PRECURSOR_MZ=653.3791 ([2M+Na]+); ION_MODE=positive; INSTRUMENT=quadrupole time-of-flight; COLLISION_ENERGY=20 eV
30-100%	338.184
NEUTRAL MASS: 315.1947
FORMULA: C18H25N3O2
